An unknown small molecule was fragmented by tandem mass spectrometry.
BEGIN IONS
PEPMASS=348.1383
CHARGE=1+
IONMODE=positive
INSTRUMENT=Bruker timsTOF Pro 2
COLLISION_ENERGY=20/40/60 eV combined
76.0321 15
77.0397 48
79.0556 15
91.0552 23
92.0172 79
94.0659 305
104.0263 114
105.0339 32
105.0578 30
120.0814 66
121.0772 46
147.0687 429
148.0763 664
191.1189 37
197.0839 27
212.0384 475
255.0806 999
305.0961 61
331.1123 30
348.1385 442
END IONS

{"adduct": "[M+H]+", "formula": "C17H21N3O3S", "smiles": "CC1c2cccn2CCN1C(=O)c1ccc(S(=O)(=O)N(C)C)cc1", "name": "N,N-dimethyl-4-{1-methyl-1H,2H,3H,4H-pyrrolo[1,2-a]pyrazine-2-carbonyl}benzene-1-sulfonamide"}
